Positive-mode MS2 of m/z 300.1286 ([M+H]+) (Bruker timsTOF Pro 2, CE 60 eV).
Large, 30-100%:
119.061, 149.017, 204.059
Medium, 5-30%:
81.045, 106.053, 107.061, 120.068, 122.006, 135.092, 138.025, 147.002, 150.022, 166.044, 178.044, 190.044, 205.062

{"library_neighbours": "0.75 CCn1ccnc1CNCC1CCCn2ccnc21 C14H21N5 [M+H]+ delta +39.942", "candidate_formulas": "C15H17N5S (+2.9 ppm), C11H25NO4S2 (-3.9 ppm), C12H23F2NOS2 (+8.1 ppm), C8H18FN5O6 (-9.3 ppm); 29 CHNOPSFCl formulas within 10 ppm", "formula": "C15H17N5S", "fragments": "204.059 C10H10N3S+; 149.017 C7H5N2S+; 119.061 C7H7N2+; 107.061 C6H7N2+; 81.045 C4H5N2+", "smiles": "Cc1csc2ncnc(N3CCCCC3c3ncc[nH]3)c12"}
